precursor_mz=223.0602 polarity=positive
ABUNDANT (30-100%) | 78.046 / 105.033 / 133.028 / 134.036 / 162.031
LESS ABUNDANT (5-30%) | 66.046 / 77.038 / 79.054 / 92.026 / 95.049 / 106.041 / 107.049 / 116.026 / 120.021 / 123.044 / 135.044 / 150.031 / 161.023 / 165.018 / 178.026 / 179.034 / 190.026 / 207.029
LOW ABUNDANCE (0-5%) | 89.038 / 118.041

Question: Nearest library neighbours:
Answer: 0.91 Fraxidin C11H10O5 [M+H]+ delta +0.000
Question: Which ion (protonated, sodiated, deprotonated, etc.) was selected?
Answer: [M+H]+
Question: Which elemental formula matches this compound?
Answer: C11H10O5
Question: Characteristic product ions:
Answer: 77.038 = phenyl
Question: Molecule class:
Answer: Coumarins and derivatives / Hydroxycoumarins
Question: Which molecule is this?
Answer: Isofraxidin
Question: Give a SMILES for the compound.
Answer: COc1cc2ccc(=O)oc2c(OC)c1O
Question: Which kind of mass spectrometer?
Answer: Orbitrap ID-X
Question: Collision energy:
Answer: 60% (normalized)
